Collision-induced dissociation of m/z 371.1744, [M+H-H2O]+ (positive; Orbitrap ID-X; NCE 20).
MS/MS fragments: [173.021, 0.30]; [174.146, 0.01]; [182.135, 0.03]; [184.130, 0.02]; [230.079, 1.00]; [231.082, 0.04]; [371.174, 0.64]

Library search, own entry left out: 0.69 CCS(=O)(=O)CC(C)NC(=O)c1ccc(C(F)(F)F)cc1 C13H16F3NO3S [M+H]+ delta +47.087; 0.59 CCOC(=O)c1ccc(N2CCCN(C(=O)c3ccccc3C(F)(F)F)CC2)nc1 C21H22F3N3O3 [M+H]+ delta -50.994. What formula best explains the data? C17H24BF3N2O4. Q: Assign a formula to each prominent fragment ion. 230.079 C11H11F3NO+, 182.135 C9H17BNO2+, 173.021 C8H4F3O+. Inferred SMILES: CC(C)CC(NC(=O)C(C)(C)NC(=O)c1ccccc1C(F)(F)F)B(O)O.
